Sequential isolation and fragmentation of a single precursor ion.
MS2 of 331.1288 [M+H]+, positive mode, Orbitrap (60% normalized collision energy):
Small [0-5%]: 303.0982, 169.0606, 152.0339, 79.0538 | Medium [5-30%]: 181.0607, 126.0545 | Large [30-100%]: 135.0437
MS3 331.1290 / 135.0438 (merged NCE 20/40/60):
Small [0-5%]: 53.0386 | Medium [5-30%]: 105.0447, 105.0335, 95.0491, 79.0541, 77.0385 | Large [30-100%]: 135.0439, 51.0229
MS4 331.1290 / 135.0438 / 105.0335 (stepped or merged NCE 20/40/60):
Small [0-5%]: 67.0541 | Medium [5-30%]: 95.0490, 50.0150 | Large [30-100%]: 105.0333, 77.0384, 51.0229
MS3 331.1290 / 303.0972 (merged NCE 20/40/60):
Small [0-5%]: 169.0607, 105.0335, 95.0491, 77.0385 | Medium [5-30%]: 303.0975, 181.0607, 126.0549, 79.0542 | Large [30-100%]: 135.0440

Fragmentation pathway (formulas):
C17H19N2O5+, minus C9H12N2O3 gives C8H7O2+, minus CH2O gives C7H5O+
C17H19N2O5+, minus C2H4 gives C15H15N2O5+
formula	C17H18N2O5
smiles	CCOc1cn(C)c(C(=O)NCc2ccc3c(c2)OCO3)cc1=O
